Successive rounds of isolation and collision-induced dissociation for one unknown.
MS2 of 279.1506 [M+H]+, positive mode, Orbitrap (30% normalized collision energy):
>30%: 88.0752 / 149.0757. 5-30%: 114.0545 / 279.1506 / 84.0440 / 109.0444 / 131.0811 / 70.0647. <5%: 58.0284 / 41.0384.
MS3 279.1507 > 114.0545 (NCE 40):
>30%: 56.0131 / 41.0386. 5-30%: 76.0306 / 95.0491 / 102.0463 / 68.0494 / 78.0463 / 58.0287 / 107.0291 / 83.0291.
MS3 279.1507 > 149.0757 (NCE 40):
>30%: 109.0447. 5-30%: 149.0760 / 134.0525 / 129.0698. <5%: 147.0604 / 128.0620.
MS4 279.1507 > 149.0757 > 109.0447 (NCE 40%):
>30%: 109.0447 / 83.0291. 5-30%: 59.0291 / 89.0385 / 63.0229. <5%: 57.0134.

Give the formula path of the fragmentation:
C15H20FN2O2+ -(C10H12FN)-> C5H8NO2+
C15H20FN2O2+ -(C5H10N2O2)-> C10H10F+ -(C3H4)-> C7H6F+
formula: C15H19FN2O2
name: 3-(hydroxymethyl)-N-[(1r,3r)-3-(2-fluorophenyl)cyclobutyl]azetidine-1-carboxamide
smiles: O=C(NC1CC(c2ccccc2F)C1)N1CC(CO)C1
